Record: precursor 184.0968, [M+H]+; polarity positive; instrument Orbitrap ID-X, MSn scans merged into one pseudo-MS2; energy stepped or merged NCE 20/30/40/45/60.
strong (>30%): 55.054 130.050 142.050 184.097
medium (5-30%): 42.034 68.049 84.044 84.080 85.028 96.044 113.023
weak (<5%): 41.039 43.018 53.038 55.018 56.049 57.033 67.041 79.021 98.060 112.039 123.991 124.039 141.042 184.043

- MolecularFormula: C9H13NO3
- Candidate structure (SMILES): O=C(O)C1CC(=O)N(CC2CC2)C1
